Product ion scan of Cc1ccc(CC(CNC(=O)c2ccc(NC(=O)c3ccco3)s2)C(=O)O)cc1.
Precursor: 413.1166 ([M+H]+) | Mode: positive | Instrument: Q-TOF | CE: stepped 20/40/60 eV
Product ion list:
{[95.0131, 67] "C5H3O2+"; [126.9852, 4]; [176.1068, 3] "C11H14NO+"; [220.0067, 100] "C10H6NO3S+"; [222.0043, 6]; [238.0172, 3] "C10H8NO4S+"; [395.1060, 7] "C21H19N2O4S+"; [413.1195, 3] "C21H21N2O5S+"}
